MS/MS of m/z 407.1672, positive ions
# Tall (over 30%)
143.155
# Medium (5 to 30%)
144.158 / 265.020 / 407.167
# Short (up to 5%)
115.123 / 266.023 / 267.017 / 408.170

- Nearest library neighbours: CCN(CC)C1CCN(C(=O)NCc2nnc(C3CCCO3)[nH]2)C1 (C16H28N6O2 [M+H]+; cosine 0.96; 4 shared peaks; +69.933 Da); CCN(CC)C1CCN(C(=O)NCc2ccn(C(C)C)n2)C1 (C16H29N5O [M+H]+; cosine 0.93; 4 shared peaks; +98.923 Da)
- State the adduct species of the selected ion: [M+H]+
- Candidate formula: C20H27ClN4OS
- Main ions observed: 265.020 C12H10ClN2OS+; 143.155 C8H19N2+
- m/z 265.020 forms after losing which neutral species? C8H18N2
- Which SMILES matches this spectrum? CCN(CC)C1CCN(C(=O)NCCc2csc(-c3ccc(Cl)cc3)n2)C1
- Instrument: Bruker timsTOF Pro 2
- CE: 20 eV
- CCS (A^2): 191.7
